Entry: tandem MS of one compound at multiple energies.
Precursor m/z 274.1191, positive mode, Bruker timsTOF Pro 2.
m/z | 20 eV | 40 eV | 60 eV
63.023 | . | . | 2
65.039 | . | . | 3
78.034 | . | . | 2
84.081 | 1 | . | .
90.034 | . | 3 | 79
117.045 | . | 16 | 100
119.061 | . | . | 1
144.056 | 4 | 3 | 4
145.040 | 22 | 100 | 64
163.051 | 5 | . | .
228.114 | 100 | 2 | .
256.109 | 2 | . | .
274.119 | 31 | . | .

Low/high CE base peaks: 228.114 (C13H14N3O+) / 117.045 (C7H5N2+).
1. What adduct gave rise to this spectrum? [M+H]+
2. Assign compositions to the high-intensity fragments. 228.114 C13H14N3O+; 145.040 C8H5N2O+; 117.045 C7H5N2+; 90.034 C6H4N+
3. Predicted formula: C14H15N3O3
4. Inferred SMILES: O=C(NC1(C(=O)O)CCCC1)c1cn2ccccc2n1
